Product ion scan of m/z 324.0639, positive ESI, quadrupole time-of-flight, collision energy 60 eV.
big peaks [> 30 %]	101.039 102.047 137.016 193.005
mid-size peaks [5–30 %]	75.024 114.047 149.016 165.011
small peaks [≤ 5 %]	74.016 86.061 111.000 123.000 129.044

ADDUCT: [M+H]+
FORMULA: C15H14ClNO5
PRECURSOR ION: C15H15ClNO5+
NAME: 4-(5-chloro-3-methyl-1-benzofuran-2-carbonyl)morpholine-3-carboxylic acid
SMILES: Cc1c(C(=O)N2CCOCC2C(=O)O)oc2ccc(Cl)cc12
